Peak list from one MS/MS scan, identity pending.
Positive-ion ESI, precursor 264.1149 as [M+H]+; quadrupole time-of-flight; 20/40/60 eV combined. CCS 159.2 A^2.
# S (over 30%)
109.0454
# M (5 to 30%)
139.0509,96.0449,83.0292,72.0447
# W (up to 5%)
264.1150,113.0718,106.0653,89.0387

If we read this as [M+H]+, the neutral should be 264.1149 - 1.0073 = 263.1076 Da.
Formula: C13H14FN3O2, +2.4 ppm, RDBE 8 (one of 15 candidates at 10 ppm).
Proposed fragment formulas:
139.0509 C6H7N2O2+, loss of C7H8FN
113.0718 C5H9N2O+, loss of C8H6FNO
109.0454 C7H6F+, loss of C6H9N3O2; fluorobenzyl
96.0449 C5H6NO+, loss of C8H9FN2O
72.0447 C3H6NO+, loss of C10H9FN2O
Cleavage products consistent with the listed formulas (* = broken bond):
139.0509 *C(=O)NCc1cc(C)no1
113.0718 *NCc1cc(C)no1
109.0454 *Cc1ccc(F)cc1
96.0449 *Cc1cc(C)no1
What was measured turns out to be Cc1cc(CNC(=O)NCc2ccc(F)cc2)on1, i.e. C13H14FN3O2.
